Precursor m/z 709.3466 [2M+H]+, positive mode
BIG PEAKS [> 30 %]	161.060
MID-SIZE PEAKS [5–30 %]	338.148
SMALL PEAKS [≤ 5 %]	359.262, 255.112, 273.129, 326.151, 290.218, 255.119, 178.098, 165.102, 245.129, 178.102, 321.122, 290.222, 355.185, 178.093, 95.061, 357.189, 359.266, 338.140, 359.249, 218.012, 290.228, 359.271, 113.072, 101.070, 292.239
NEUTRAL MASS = 354.1692
FORMULA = C19H22N4O3
PRECURSOR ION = C38H45N8O6+
FRAGMENTS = 255.112 C15H15N2O2+; 161.060 C10H9O2+
GROUPS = lactam, methoxy, secondary amine, benzene ring, furan, pyrazole
SMILES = COc1ccc2oc(CNC3CCC(=O)NC3c3cnn(C)c3)cc2c1
INSTRUMENT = Bruker timsTOF Pro 2
COLLISION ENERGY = 40 eV
CCS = 259.7
